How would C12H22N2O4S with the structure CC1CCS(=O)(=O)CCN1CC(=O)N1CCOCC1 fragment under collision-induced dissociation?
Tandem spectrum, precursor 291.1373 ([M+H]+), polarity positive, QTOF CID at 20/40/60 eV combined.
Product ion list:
<peaks>
104.017 : 8% [C3H6NOS+]
122.028 : 10% [C3H8NO2S+]
176.075 : 100% [C7H14NO2S+]
291.138 : 39% [C12H23N2O4S+]
</peaks>
Collision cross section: 168.1
